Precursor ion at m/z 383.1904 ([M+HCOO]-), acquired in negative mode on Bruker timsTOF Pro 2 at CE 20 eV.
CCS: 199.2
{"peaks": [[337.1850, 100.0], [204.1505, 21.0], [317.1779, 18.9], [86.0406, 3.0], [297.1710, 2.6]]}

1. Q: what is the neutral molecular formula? C17H24F2N4O
2. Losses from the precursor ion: CH2O2 (formic acid from the adduct) to 337.1850
3. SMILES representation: Cc1cc(NC(=O)NC2CC(F)(F)C2)cnc1N1CCCCC1C
4. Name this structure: 3-(3,3-difluorocyclobutyl)-1-[5-methyl-6-(2-methylpiperidin-1-yl)pyridin-3-yl]urea
